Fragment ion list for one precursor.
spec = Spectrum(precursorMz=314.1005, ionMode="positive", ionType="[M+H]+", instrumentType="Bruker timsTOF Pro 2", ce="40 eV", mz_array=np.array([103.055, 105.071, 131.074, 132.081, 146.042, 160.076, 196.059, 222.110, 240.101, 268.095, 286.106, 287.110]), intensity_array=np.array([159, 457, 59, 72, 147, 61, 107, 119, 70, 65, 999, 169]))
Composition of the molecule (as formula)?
C15H14F3NO3
Propose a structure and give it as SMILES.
O=C(C1Cc2ccccc21)N1CCC(C(=O)O)(C(F)(F)F)C1
